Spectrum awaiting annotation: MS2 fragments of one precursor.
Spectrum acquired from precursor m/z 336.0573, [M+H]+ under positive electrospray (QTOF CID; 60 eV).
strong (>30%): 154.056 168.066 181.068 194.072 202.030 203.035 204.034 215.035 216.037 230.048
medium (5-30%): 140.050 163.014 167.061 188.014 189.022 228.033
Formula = C15H14ClN3O2S
Smiles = CC1CN(c2c(C#N)cnc3ccc(Cl)cc23)CCS1(=O)=O
